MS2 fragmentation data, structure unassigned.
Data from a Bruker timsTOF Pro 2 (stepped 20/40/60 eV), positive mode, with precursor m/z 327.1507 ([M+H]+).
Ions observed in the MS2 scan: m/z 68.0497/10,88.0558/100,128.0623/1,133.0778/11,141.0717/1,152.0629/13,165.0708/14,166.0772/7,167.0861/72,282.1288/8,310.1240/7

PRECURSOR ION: C19H20FN2O2+
FRAGMENTS: 133.0778 C5H10FN2O+; 88.0558 C4H7FN+; 68.0497 C4H6N+
FORMULA: C19H19FN2O2
SMILES: NC(=O)C1CC(F)CN1C(=O)Cc1ccc(-c2ccccc2)cc1
